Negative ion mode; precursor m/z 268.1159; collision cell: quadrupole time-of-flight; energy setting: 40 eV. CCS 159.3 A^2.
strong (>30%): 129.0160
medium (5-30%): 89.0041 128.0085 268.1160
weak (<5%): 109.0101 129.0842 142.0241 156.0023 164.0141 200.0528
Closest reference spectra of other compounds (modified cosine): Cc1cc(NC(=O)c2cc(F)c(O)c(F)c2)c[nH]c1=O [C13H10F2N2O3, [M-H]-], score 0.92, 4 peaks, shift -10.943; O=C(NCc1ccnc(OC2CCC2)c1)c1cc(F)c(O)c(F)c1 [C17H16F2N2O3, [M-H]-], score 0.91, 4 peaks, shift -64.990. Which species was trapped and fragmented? [M-H]-. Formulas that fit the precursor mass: C14H17F2NO2 (+1.6 ppm), C17H19NS (-2.4 ppm), C7H20N5O4P (-7.9 ppm), C8H20ClN5O3 (-8.5 ppm); 16 CHNOPSFCl formulas within 10 ppm. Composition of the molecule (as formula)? C14H17F2NO2. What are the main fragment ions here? 129.0160 C6H3F2O-, 128.0085 C6H2F2O-. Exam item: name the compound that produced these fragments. N-cyclopentyl-N-ethyl-2,4-difluoro-6-hydroxybenzamide. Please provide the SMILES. CCN(C(=O)c1c(O)cc(F)cc1F)C1CCCC1.
